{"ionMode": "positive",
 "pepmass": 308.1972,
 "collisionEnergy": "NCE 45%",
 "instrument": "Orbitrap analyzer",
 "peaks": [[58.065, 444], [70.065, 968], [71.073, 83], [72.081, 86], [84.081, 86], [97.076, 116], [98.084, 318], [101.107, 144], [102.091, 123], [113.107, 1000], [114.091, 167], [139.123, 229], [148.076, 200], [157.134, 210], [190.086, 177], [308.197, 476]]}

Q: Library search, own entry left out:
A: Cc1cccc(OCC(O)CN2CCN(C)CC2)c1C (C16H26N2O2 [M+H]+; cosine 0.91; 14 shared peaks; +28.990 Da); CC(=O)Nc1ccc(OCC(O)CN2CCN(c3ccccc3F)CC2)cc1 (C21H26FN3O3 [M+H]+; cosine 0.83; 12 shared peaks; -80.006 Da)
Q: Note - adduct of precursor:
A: [M+H]+
Q: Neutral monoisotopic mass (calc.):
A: 307.1896
Q: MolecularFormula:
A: C16H25N3O3
Q: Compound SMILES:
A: CC(=O)Nc1ccc(OCC(O)CN2CCN(C)CC2)cc1
